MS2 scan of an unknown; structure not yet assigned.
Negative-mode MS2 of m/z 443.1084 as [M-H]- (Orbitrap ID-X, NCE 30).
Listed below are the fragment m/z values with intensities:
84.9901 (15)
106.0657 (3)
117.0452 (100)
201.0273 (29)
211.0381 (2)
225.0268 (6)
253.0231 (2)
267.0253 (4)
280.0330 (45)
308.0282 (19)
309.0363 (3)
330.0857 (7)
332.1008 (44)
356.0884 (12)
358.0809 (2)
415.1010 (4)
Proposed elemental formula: C20H15F3N6O3. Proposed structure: CN(C(=O)Cn1cnc2c(nnn2-c2ccc(OC(F)(F)F)cc2)c1=O)c1ccccc1.
